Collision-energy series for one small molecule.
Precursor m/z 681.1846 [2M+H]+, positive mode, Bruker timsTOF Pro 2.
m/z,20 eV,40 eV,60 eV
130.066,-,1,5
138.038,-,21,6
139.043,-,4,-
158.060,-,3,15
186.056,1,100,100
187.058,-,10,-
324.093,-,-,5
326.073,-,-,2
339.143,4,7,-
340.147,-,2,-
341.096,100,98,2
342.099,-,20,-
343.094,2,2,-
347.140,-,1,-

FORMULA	C18H16N2O3S
SMILES	c1cc(-c2ocnc2C(=O)Nc2ccc(S(C)=O)cc2)ccc1C
